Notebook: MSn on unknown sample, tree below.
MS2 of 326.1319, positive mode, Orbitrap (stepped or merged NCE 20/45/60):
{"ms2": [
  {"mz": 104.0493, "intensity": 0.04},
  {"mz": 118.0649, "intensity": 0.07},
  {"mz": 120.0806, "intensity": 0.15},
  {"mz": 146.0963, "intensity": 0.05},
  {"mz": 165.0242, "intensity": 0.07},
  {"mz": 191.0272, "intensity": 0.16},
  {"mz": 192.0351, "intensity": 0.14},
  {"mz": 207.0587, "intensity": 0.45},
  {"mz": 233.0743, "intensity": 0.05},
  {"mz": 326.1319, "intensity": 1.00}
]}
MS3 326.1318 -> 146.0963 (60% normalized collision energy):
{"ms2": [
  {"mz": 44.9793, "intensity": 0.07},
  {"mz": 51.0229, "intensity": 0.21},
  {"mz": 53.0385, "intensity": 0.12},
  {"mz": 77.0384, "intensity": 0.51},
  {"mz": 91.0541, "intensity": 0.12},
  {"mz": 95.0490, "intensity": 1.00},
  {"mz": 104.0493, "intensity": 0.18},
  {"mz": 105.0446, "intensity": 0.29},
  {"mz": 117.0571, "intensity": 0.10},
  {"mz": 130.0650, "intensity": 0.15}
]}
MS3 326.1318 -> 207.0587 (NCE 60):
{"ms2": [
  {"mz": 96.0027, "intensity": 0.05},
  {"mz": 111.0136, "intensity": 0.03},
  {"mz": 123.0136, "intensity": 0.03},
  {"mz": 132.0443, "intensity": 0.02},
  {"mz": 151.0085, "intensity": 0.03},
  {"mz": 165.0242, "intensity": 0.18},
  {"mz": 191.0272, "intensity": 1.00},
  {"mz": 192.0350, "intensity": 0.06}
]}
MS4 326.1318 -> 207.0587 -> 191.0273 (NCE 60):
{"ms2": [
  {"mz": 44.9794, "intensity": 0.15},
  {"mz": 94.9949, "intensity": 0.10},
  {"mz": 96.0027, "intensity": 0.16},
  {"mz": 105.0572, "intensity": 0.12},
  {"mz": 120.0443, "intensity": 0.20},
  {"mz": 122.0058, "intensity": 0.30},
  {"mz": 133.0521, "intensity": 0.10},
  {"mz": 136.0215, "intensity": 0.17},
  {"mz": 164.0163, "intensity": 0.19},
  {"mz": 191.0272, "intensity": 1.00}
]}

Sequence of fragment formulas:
C18H20N3OS+ -(C8H8N2OS)-> C10H12N+
C18H20N3OS+ -(C8H9N)-> C10H11N2OS+ -(CH4)-> C9H7N2OS+
Precursor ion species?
[M+H]+
Candidate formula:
C18H19N3OS
Elucidated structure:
COc1cccc2sc(N3CCN(c4ccccc4)CC3)nc12
